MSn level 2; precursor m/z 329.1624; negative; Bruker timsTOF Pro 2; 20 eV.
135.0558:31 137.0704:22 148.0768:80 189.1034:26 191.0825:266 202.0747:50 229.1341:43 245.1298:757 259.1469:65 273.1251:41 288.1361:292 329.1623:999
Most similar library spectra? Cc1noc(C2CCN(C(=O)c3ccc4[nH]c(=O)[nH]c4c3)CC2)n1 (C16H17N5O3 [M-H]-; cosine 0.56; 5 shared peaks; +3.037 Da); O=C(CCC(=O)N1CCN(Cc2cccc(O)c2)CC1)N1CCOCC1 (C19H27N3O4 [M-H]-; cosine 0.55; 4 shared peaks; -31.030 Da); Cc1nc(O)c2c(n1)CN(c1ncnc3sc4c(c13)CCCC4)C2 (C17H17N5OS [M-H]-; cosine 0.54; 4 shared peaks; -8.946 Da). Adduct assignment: [M-H]-. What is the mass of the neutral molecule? 330.1692. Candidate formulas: C17H22N4O3 (+1.5 ppm), C12H23ClN8O (+4.1 ppm), C9H27ClN8OS (-6.1 ppm); 39 CHNOPSFCl formulas within 10 ppm. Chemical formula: C17H22N4O3. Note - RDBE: 9. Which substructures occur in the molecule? amide, benzene ring. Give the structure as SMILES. CCC(=O)Nc1cccc(C(=O)NC(c2nc(C)no2)C(C)C)c1.
